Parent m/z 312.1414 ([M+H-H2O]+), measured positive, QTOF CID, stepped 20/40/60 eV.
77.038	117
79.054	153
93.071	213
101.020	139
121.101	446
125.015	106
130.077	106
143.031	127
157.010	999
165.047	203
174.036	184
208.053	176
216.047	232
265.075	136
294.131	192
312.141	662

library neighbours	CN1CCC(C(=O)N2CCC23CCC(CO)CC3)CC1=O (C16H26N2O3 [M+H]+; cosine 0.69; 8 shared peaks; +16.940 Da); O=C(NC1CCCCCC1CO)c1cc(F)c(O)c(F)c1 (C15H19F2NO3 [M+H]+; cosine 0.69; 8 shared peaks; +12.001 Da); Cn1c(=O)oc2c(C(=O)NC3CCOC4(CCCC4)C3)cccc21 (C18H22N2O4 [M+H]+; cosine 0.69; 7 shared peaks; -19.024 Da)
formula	C16H21F2NO4
neutral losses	H2O (water) to 294.131
groups	amide; phenol; alcohol; benzene ring; aryl fluoride
smiles	O=C(NC(CO)C(O)C1CCCCC1)c1ccc(O)c(F)c1F
